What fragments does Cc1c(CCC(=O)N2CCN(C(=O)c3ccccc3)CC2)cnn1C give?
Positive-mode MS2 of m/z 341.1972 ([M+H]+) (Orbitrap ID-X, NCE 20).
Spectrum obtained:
# peak_mz|abundance %
84.0806|5
105.0333|26
109.0758|5
131.0853|9
142.1224|5
151.0862|21
166.0974|11
171.0552|55
183.1238|17
191.1176|28
255.1126|5
281.1764|8
282.0796|8
309.1712|8
341.1968|100
